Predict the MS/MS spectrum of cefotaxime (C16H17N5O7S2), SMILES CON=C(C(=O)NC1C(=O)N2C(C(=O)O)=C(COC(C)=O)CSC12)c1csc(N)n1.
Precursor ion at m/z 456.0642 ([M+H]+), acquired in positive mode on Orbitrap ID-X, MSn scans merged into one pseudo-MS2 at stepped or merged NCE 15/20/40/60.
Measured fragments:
masses <- c(324.0585, 241.0389, 167.0273, 166.0306, 156.0225, 139.0323, 126.0118, 125.0039)
heights <- c(52, 26, 78, 46, 23, 32, 49, 100)
ann <- c("C12H14N5O2S2+", "C8H9N4O3S+", "C7H7N2OS+", "C6H6N4S+", "C5H6N3OS+", NA, "C4H4N3S+", "C4H3N3S+")
